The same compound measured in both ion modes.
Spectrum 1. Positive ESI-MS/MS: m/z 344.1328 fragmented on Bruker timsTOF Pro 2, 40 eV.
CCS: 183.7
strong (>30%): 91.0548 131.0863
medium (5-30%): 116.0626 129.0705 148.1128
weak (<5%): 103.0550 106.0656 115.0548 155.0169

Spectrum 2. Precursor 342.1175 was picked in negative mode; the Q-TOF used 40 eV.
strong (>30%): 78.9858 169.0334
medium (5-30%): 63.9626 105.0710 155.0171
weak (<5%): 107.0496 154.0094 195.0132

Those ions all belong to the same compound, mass 343.1255 from 344.1328 as [M+H]+; 343.1248 from 342.1175 as [M-H]-.
formula	C19H21NO3S
fragments	from the [M+H]+ precursor, 148.1128 C10H14N+; 131.0863 C10H11+; 129.0705 C10H9+; 116.0626 C9H8+; 91.0548 C7H7+
smiles	Cc1cccc(S(=O)(=O)CC(=O)NC(c2ccccc2)C2CC2)c1
name	N-[cyclopropyl(phenyl)methyl]-2-(3-methylbenzenesulfonyl)acetamide
